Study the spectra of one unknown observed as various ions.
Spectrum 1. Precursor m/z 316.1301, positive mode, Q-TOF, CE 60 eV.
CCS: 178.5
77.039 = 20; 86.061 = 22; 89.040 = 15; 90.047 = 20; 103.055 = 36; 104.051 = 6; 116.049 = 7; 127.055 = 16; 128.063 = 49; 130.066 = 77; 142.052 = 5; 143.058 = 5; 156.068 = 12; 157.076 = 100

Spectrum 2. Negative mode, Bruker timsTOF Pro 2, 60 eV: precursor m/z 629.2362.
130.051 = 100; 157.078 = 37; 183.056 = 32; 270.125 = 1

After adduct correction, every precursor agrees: 315.1228 from 316.1301 as [M+H]+; 315.1217 from 629.2362 as [2M-H]-.
Deduce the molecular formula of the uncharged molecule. C16H17N3O4
For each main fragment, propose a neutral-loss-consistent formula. from the [2M-H]- precursor, 183.056 C11H7N2O-, 157.078 C10H9N2-, 130.051 C5H8NO3-
Structure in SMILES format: O=C(O)C1COCCN1C(=O)Cc1ccc(-n2cccn2)cc1
